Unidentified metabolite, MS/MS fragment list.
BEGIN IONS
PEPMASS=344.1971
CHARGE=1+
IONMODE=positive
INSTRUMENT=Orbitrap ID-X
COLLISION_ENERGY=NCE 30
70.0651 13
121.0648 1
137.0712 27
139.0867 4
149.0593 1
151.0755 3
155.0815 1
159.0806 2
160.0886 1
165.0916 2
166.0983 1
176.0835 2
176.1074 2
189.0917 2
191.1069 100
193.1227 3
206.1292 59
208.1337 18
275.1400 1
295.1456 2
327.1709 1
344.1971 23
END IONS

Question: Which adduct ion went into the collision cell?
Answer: [M+H]+
Question: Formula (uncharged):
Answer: C19H25N3O3
Question: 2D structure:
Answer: COc1ccc(C2CCCN2Cc2n[nH]c3c2COCC3)c(OC)c1
